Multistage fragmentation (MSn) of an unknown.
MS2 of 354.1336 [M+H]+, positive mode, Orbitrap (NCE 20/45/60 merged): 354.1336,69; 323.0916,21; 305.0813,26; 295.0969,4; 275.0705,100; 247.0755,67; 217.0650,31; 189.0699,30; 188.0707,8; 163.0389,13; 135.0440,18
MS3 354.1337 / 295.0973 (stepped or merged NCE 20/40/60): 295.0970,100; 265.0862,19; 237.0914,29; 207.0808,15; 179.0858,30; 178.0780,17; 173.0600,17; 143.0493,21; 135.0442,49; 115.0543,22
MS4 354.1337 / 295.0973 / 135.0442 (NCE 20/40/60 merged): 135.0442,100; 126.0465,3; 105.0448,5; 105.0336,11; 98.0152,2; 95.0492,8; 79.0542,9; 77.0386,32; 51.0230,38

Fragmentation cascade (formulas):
C20H20NO5+, minus C2H5NO gives C18H15O4+, minus C10H8O2 gives C8H7O2+
formula	C20H19NO5
np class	Alkaloids; Tyrosine alkaloids; Isoquinoline alkaloids
smiles	CN1Cc2c(ccc3c2OCO3)C2C(O)Cc3cc4c(cc3C21)OCO4
name	Chelidonine
